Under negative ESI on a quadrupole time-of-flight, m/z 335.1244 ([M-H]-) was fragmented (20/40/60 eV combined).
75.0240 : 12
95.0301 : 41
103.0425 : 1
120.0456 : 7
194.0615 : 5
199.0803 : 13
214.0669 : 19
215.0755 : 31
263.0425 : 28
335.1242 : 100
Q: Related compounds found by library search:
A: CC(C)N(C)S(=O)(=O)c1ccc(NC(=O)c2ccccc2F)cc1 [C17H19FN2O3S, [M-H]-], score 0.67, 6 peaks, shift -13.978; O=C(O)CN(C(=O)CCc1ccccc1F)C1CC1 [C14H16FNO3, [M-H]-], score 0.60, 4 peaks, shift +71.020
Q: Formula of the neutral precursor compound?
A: C17H21FN2O2S
Q: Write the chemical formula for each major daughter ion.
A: 263.0425 C13H10FNO2S-, 95.0301 C6H4F-, 75.0240 C6H3-
Q: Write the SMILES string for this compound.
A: CCN(CC)S(=O)(=O)c1ccc(NCc2ccccc2F)cc1
Q: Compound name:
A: N,N-diethyl-4-{[(2-fluorophenyl)methyl]amino}benzene-1-sulfonamide
